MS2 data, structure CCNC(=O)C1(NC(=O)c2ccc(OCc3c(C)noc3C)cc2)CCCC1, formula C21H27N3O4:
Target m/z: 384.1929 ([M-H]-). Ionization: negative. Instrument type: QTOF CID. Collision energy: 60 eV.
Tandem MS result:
strong (>30%): 93.0353 [C6H5O-] 92.0273 202.0881 [C12H12NO2-] 120.0220
weak (<5%): 118.0293 [C7H4NO-] 159.0802
